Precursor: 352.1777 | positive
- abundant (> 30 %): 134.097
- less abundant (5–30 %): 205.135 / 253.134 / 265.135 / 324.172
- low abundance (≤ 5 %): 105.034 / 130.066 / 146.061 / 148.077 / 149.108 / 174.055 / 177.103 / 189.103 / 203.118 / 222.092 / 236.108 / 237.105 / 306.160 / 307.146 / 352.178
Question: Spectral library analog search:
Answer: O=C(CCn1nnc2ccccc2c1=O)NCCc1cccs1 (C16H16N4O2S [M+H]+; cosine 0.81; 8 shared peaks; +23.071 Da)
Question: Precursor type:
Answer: [M+H]+
Question: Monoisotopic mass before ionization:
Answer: 351.1695
Question: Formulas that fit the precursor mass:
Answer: C19H21N5O2 (+2.6 ppm), C14H27FN3O4P (-5.4 ppm), C14H21F4N5O (+6.3 ppm), C16H25N5O2S (-7.0 ppm); 38 CHNOPSFCl formulas within 10 ppm
Question: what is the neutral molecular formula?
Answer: C19H21N5O2
Question: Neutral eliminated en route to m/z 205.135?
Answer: C7H5N3O
Question: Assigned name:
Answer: N-{[3-(dimethylamino)phenyl]methyl}-3-(4-oxo-3,4-dihydro-1,2,3-benzotriazin-3-yl)propanamide
Question: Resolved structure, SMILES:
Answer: O=c1c2ccccc2nnn1CCC(=O)NCc1cccc(N(C)C)c1
Question: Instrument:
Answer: Bruker timsTOF Pro 2
Question: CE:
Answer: 20 eV
Question: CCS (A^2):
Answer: 178.6
